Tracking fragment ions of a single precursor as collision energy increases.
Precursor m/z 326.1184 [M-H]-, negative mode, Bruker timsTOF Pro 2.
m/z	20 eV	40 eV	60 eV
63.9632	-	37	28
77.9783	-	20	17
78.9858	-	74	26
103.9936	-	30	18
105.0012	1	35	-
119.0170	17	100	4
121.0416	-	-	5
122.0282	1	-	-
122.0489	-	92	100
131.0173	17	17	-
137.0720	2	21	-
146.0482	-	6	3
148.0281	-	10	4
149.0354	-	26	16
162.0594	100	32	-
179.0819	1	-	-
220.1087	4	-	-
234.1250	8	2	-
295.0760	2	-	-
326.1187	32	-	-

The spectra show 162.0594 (C6H12NO2S-) as the strongest signal at low energy, with 122.0489 (C6H6N2O-) taking its place at high energy.
Q: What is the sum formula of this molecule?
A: C14H21N3O4S
Q: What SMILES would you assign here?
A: COc1ccc(NC(=O)CC2CS(=O)(=O)CCN2C)c(C)n1
